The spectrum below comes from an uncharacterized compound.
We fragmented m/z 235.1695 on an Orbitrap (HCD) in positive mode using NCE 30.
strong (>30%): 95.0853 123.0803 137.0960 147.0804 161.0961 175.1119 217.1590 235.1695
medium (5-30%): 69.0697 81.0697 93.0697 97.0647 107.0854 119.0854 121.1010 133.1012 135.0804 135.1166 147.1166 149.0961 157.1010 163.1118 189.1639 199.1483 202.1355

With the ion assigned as [M+H]+, the free molecule has mass 235.1695 - 1.0073 = 234.1622.
4 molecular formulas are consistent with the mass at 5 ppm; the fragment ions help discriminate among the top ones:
C15H22O2 +1.0 ppm, 96%
C8H22N6S -1.9 ppm, 20%
C12H23FO3 -3.8 ppm, 14%
C10H23ClN4 +4.7 ppm, 28%
Anyone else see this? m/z 123.0803 fits C8H11O+ from C15H22O2 but nothing from C10H23ClN4.
Taking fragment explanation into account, C15H22O2 ranks highest (+1.0 ppm; RDBE 5).
Consistent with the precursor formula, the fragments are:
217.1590 C15H21O+, loss of water (H2O)
189.1639 C14H21+, loss of formic acid (or H2O + CO) (CH2O2)
175.1119 C12H15O+, loss of C3H8O
163.1118 C11H15O+, loss of C4H8O
161.0961 C11H13O+, loss of C4H10O
147.0804 C10H11O+, loss of C5H12O
137.0960 C9H13O+, loss of C6H10O
123.0803 C8H11O+, loss of C7H12O
95.0853 C7H11+, loss of C8H12O2
So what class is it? Sesquiterpenoids
Match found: C15H22O2 / CC1CCC2C(C(=O)O)=CC3CC(C)(C)CC132
